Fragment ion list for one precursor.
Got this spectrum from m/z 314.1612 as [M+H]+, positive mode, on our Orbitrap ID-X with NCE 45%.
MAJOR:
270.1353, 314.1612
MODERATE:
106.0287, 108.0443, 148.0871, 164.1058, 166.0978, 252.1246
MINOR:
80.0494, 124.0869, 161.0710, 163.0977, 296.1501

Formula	C16H19N5O2
Smiles	Cc1nc(N2CCOCC2)nc(C)c1NC(=O)c1ccncc1
